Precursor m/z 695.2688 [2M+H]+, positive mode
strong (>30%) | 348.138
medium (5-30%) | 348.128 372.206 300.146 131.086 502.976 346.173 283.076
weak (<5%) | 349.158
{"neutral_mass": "347.1304", "formula": "C17H21N3O3S", "precursor_ion": "C34H43N6O6S2+", "groups": "sulfonamide, benzene ring, pyrrolidine", "smiles": "C=CC(C)(C)c1nnc(-c2cccc(S(=O)(=O)N3CCCC3)c2)o1", "instrument": "Bruker timsTOF Pro 2", "collision_energy": "stepped 20/40/60 eV", "ccs": "246.3"}
